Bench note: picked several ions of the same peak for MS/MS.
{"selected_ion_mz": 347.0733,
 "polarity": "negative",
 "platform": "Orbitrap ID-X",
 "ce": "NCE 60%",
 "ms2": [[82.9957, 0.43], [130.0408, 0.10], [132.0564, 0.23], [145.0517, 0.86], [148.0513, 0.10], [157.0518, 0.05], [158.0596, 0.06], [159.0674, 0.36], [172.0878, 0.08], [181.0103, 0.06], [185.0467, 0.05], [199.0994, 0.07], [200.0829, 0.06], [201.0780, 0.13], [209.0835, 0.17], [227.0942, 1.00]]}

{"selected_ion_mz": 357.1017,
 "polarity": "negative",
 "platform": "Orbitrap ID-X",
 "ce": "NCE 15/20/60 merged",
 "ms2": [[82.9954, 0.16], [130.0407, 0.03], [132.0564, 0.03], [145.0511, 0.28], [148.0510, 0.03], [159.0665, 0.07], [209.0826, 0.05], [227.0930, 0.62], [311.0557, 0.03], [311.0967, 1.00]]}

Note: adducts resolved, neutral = 312.1039 from 347.0733 as [M+Cl]-, 312.1035 from 357.1017 as [M+HCOO]-.
Formula: C16H16N4OS
Fragments: from the [M+Cl]- precursor, 227.0942 C12H11N4O-, 159.0674 C8H7N4-, 145.0517 C7H5N4-, 132.0564 C7H6N3-, 82.9957 C4H3S-
Smiles: OC(CNc1ncnc2ncccc12)(c1cccs1)C1CC1
